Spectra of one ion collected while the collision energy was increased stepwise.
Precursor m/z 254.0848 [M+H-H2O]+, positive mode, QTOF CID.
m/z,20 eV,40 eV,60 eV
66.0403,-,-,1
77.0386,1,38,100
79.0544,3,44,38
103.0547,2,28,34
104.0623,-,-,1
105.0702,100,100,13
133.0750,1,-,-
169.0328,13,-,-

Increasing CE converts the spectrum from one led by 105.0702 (C8H9+) to one led by 77.0386 (C6H5+).
1. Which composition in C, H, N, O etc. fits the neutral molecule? C12H17NO4S
2. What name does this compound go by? 4-(2,5-dimethylbenzenesulfonamido)butanoic acid
3. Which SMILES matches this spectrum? N(CCCC(=O)O)S(=O)(=O)c1cc(C)ccc1C
